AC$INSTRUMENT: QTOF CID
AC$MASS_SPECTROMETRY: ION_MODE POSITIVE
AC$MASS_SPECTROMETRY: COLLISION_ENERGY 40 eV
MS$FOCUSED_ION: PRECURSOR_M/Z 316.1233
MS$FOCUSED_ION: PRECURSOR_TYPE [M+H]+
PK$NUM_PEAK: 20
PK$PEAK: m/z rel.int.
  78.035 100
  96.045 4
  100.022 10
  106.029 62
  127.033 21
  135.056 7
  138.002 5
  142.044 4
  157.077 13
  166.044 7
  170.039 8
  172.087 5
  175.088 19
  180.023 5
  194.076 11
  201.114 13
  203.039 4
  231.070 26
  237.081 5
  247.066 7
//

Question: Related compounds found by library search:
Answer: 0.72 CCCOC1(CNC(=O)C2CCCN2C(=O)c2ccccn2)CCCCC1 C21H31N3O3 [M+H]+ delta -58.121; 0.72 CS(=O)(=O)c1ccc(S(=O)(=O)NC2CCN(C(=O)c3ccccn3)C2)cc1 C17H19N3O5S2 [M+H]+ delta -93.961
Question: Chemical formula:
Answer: C15H17N5OS
Question: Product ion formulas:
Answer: 194.076 C9H12N3S+, 175.088 C10H11N2O+, 166.044 C7H8N3S+, 157.077 C10H9N2+, 135.056 C7H7N2O+, 127.033 C5H7N2S+, 106.029 C6H4NO+, 78.035 C5H4N+
Question: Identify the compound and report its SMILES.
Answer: O=C(c1ccccn1)N1CCC(Nc2nc(C3CC3)ns2)C1
